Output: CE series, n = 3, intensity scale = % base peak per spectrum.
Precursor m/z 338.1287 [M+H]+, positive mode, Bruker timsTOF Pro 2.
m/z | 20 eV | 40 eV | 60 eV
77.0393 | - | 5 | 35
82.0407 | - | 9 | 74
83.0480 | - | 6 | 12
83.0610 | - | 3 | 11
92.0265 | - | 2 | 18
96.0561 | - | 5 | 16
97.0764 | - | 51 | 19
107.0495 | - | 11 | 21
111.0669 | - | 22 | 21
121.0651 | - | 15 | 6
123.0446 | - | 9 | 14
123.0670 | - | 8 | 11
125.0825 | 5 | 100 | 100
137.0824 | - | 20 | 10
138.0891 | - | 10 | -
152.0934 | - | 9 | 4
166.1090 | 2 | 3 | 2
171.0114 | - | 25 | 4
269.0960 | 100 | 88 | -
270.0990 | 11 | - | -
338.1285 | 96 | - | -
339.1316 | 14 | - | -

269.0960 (C12H17N2O3S+) is most intense at low collision energy but is overtaken by 125.0825 (C5H9N4+) at high collision energy.
FRAGMENTS: 269.0960 C12H17N2O3S+; 171.0114 C7H7O3S+; 137.0824 C6H9N4+; 125.0825 C5H9N4+; 123.0670 C5H7N4+; 111.0669 C4H7N4+; 107.0495 C7H7O+; 97.0764 C5H9N2+
FORMULA: C14H19N5O3S
SMILES: COc1ccc(S(=O)(=O)N2CCN(Cc3nc[nH]n3)CC2)cc1
